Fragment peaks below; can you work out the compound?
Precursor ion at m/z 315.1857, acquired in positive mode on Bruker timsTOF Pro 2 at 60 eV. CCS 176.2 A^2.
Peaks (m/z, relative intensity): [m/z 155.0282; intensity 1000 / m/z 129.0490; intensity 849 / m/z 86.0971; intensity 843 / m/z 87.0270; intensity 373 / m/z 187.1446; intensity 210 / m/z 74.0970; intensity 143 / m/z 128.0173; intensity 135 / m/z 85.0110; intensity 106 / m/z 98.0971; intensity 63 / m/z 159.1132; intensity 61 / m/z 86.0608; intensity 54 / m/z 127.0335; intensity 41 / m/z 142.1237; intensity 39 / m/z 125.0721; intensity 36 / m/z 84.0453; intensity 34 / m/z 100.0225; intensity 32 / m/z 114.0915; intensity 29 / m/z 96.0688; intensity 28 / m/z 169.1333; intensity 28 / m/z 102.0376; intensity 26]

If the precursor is [M+H]+, then M = 315.1857 - 1.0073 = 314.1784 Da.
With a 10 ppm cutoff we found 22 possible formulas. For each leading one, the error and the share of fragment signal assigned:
C14H26N4O2S +2.5 ppm, 100%
C12H28FN2O4P +4.3 ppm, 81%
C11H24F2N4O4 +5.9 ppm, 87%
The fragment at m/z 100.0225 argues against C11H24F2N4O4, since only C14H26N4O2S gives a fit, namely C4H6NS+.
The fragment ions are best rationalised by C14H26N4O2S (delta +2.5 ppm, RDBE 4).
What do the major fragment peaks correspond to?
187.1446 C9H19N2O2+, loss of C5H8N2S
159.1132 C7H15N2O2+, loss of C7H12N2S
155.0282 C6H7N2OS+, loss of C8H20N2O
129.0490 C5H9N2S+, loss of C9H18N2O2
127.0335 C5H7N2S+, loss of C9H20N2O2
98.0971 C6H12N+, loss of C8H15N3O2S
86.0971 C5H12N+, loss of C9H15N3O2S
86.0608 C4H8NO+, loss of C10H19N3OS
74.0970 C4H12N+, loss of C10H15N3O2S
Compound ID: 3-[4-(diethylamino)-1-hydroxybutan-2-yl]-1-(4,5-dimethyl-1,3-thiazol-2-yl)urea; molecular formula C14H26N4O2S; SMILES CCN(CC)CCC(CO)NC(=O)Nc1nc(C)c(C)s1
